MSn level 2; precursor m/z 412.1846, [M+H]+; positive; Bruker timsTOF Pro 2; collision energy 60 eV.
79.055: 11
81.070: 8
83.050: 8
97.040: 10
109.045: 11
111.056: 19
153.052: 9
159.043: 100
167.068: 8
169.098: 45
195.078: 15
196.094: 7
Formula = C20H24F3N3O3
Fragments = 195.078 C9H11N2O3+; 169.098 C8H13N2O2+; 109.045 C7H6F+; 83.050 C5H7O+
Groups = urea; benzene ring; trifluoromethyl
Smiles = n1oc(C2CCOCC2)cc1NC(=O)NCC(C)(C)c1cccc(C(F)(F)F)c1
